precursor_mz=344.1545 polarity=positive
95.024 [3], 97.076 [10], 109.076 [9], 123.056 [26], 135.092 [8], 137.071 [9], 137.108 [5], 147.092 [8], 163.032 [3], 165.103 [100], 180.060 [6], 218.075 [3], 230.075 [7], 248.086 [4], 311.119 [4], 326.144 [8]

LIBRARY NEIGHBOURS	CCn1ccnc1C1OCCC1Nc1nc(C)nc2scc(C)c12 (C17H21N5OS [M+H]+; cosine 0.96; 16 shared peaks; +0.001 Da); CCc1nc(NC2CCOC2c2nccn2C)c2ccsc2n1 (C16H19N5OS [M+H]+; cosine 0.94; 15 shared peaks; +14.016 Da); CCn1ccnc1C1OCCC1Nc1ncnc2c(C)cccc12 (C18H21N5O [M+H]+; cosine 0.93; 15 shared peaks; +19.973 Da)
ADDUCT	[M+H]+
CANDIDATE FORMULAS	C11H20F3N5O4 (+1.4 ppm), C17H21N5OS (+1.6 ppm), C12H16F3N9 (-2.5 ppm), C14H19F2N5O3 (+4.7 ppm), C11H23F2N5O3S (-5.1 ppm); 50 CHNOPSFCl formulas within 10 ppm
FORMULA	C17H21N5OS
PRECURSOR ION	C17H22N5OS+
FRAGMENTS	165.103 C9H13N2O+, 123.056 C6H7N2O+, 97.076 C5H9N2+
GROUPS	thiophene, imidazole, pyrimidine
SMILES	CCc1nc(NC2CCOC2c2nccn2CC)c2ccsc2n1
INSTRUMENT	Bruker timsTOF Pro 2
COLLISION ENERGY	40 eV
CCS	180.8
